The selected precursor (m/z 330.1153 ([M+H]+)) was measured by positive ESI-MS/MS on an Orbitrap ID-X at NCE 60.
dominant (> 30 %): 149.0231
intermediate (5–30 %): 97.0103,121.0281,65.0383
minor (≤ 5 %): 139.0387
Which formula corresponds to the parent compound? C18H19NO3S
SMILES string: O=C(NCC1(c2ccsc2)CCCC1)c1ccc2c(c1)OCO2
